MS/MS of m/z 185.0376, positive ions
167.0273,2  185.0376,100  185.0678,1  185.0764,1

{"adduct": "[M+H]+", "formula": "C7H8N2O2S", "precursor_ion": "C7H9N2O2S+", "groups": "carboxylic acid, thiazole", "name": "2-(cyclopropylamino)-1,3-thiazole-4-carboxylic acid", "smiles": "O=C(O)c1csc(NC2CC2)n1", "instrument": "Orbitrap ID-X", "collision_energy": "15% (normalized)"}
